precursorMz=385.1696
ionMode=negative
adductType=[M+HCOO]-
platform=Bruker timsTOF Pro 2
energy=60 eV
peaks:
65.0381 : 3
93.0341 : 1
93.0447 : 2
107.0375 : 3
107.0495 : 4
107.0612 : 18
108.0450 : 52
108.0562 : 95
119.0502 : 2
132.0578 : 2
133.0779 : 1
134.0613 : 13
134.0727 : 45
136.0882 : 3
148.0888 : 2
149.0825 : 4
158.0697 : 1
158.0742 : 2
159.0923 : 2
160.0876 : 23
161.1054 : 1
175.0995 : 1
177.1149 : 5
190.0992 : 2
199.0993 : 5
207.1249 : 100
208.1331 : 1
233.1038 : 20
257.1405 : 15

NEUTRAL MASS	340.1711
FORMULA	C16H22F2N4O2
SMILES	Cc1nccc(NC2COCCC2NC(=O)CC2CC(F)(F)C2)n1
